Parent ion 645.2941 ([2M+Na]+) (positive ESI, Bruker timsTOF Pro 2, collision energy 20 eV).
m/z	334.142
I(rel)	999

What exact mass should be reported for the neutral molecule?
311.1521
Best-fit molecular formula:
C19H21NO3
Fragmentation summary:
334.142 C19H21NNaO3+
